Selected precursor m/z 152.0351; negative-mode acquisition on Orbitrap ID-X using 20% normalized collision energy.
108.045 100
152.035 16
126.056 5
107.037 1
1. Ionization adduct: [M-H]-
2. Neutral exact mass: 153.0426
3. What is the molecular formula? C7H7NO3
4. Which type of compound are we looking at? Organoheterocyclic compounds > Pyridines and derivatives > Pyridinecarboxylic acids and derivatives
5. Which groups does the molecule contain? carboxylic acid; pyridine
6. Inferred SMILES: Cn1cc(C(=O)O)ccc1=O
